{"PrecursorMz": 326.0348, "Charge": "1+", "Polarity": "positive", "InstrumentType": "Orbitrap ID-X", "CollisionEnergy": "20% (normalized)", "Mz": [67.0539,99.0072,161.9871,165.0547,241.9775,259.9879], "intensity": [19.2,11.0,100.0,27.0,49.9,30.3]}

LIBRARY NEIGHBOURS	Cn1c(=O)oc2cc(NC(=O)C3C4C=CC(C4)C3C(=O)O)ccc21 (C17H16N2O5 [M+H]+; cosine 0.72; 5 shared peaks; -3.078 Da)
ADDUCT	[M+H]+
FORMULA	C15H13Cl2NO3
FRAGMENTS	259.9879 C10H8Cl2NO3+; 241.9775 C10H6Cl2NO2+; 165.0547 C9H9O3+; 161.9871 C6H6Cl2N+; 99.0072 C4H3O3+; 67.0539 C5H7+
SMILES	O=C(O)C1C2C=CC(C2)C1C(=O)Nc1ccc(Cl)c(Cl)c1
